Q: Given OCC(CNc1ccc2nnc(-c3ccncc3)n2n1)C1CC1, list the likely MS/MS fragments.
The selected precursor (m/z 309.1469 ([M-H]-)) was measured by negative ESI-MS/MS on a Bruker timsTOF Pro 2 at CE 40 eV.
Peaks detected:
117.046|75,141.046|54,168.056|96,169.050|30,171.066|84,184.063|406 "C9H6N5-",196.063|879 "C10H6N5-",211.074|999 "C10H7N6-"
